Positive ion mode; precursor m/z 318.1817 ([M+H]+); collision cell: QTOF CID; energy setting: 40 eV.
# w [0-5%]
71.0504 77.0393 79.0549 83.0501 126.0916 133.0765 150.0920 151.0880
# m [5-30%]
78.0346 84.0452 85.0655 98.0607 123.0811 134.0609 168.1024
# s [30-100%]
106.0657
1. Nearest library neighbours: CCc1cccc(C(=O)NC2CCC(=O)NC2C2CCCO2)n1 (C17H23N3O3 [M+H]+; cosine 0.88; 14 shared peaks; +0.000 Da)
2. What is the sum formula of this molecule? C17H23N3O3
3. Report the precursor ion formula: C17H24N3O3+
4. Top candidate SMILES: CCc1cccnc1C(=O)NC1CCC(=O)NC1C1CCCO1
5. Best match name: rac-3-ethyl-N-[(2R,3R)-6-oxo-2-(oxolan-2-yl)piperidin-3-yl]pyridine-2-carboxamide
